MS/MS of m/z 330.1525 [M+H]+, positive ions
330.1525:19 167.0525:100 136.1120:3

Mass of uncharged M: 329.1449
Possible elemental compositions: C11H25ClFN5OS (0.0 ppm), C19H23NO2S (+0.8 ppm), C14H18F3N5O (-3.4 ppm), C16H21F2NO4 (+4.1 ppm); 20 CHNOPSFCl formulas within 5 ppm
Formula: C19H23NO2S
Proposed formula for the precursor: C19H24NO2S+
Annotated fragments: 167.0525 C9H11OS+
Functional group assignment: amide; benzene ring; thiophene
Deduced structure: Cc1cc(C)c(NC(=O)C2(c3cccs3)CCOCC2)c(C)c1
MS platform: Orbitrap ID-X
Collision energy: 20% (normalized)
